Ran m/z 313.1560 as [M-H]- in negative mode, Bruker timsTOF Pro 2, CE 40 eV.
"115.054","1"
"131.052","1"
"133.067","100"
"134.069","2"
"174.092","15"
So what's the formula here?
C18H22N2O3
Annotation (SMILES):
Cc1c(C(C)NC(=O)NC2C=CC(CO)C2)oc2ccccc12
